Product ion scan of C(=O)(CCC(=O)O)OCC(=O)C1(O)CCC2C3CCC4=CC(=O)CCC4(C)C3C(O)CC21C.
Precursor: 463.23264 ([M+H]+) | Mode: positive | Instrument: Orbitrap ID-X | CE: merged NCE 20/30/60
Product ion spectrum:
LARGE, above 30% of base peak	73.02818 [C3H5O2+], 97.06462 [C6H9O+], 101.02323 [C4H5O3+], 119.08557 [C9H11+], 121.06467 [C8H9O+], 267.17546 [C19H23O+], 309.18600 [C21H25O2+], 327.19635 [C21H27O3+]
